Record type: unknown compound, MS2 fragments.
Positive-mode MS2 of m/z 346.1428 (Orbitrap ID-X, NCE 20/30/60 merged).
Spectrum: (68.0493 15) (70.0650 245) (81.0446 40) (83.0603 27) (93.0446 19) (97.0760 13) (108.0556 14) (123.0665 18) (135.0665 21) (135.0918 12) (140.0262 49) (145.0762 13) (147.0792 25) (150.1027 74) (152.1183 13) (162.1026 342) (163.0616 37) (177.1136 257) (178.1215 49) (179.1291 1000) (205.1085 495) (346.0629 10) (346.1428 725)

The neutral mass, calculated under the [M+H]+ assumption, is 346.1428 - 1.0073 = 345.1355 Da.
Formula: C17H20ClN5O, -0.3 ppm, RDBE 10 (one of 32 candidates at 5 ppm).
What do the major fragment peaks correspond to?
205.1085 C10H13N4O+, loss of C7H8ClN
179.1291 C9H15N4+, loss of C8H6ClNO
177.1136 C9H13N4+, loss of C8H8ClNO
162.1026 C9H12N3+, loss of C8H9ClN2O
70.0650 C4H8N+, loss of C13H13ClN4O; pyrrolinium (proline/pyrrolidine immonium)
Fragments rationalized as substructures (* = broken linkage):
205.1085 *C(=O)NCc1ccnc(N2CCCC2)n1
179.1291 *NCc1ccnc(N2CCCC2)n1
177.1136 *NCc1ccnc(N2CCCC2)n1
162.1026 *Cc1ccnc(N2CCCC2)n1
Formula C17H20ClN5O - structure C(=O)(NCc1ccnc(N2CCCC2)n1)Nc1ccc(C)cc1Cl.
